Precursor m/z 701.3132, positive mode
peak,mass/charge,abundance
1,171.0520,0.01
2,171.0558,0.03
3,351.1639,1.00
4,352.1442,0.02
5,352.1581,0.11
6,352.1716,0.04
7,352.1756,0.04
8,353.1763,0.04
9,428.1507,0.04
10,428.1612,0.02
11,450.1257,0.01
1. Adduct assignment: [2M+H]+
2. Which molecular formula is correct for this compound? C20H19FN4O
3. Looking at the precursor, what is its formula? C40H39F2N8O2+
4. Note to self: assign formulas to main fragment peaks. 171.0558 C10H7N2O+
5. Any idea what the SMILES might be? O=C(c1cnn(-c2ccccc2)c1)N1CCN(c2ccc(F)cc2)CC1
6. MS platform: Bruker timsTOF Pro 2
7. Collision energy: 20 eV
